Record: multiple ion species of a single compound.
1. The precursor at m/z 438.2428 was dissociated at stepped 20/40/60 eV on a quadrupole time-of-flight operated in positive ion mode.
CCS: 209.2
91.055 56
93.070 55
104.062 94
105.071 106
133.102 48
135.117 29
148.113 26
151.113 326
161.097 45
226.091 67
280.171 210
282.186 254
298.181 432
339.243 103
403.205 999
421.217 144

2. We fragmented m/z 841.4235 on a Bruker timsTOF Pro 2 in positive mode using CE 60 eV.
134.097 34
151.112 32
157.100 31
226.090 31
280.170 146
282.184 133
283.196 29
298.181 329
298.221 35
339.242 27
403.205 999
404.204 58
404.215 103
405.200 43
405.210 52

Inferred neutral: 420.2090 from 438.2428 as [M+NH4]+; 420.2081 from 841.4235 as [2M+H]+
Question: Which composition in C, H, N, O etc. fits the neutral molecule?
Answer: C22H32N2O4S
Question: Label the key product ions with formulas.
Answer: from the [M+NH4]+ precursor, 403.205 C22H31N2O3S+; 298.181 C19H24NO2+; 282.186 C19H24NO+; 280.171 C19H22NO+; 151.113 C10H15O+
Question: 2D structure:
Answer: CC(C)NS(=O)(=O)Cc1ccc(CNC(=O)C23CC4CC(CC(O)(C4)C2)C3)cc1
